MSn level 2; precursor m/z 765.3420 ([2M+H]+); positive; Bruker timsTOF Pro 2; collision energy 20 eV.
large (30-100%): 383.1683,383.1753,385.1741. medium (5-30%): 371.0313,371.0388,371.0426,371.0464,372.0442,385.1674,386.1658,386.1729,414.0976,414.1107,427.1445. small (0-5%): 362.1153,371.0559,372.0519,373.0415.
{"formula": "C19H27ClN2O4", "precursor_ion": "C38H55Cl2N4O8+", "rdbe": "7", "smiles": "CCC(C)N(CC(=O)O)C(=O)c1cc(NC(=O)CC(C)(C)C)ccc1Cl"}
